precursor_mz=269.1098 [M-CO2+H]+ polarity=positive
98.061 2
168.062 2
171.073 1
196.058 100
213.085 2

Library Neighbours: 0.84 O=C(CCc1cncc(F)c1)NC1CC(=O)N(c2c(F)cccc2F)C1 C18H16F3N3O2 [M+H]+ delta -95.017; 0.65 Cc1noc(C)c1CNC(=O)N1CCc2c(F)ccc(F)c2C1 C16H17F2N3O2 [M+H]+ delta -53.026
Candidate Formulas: C14H14F2N2O4 (+0.6 ppm), C10H19ClFN4O2P (+1.7 ppm), C10H18F5O3P (+3.1 ppm), C8H18FN6O2PS (-3.2 ppm), C12H13F5N2O2 (+8.4 ppm); 58 CHNOPSFCl formulas within 10 ppm
Formula: C14H14F2N2O4
Fragments: 196.058 C10H8F2NO+
Smiles: CC(C(=O)O)C(=O)NC1CC(=O)N(c2c(F)cccc2F)C1
Instrument: Bruker timsTOF Pro 2
Collision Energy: 20 eV
Ccs: 154.0
